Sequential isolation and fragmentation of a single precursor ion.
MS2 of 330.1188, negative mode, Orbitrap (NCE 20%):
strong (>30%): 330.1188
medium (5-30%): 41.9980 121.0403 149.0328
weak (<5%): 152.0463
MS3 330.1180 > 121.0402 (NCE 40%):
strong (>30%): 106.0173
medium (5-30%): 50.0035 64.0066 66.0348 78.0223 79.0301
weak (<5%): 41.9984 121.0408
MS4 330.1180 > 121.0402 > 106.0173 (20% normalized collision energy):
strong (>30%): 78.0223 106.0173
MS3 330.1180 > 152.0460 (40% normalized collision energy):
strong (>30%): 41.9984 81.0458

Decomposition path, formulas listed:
C13H15F3N5O2- -(C7H10F3N3O)-> C6H5N2O- -(CH3)-> C5H2N2O-
C13H15F3N5O2- -(C7H9F3N2)-> C6H6N3O2-
Adduct	[M-H]-
Formula	C13H16F3N5O2
Smiles	FC(F)(F)c1cc(CNC(=O)C(OC)c2cnn(C)c2)n(C)n1
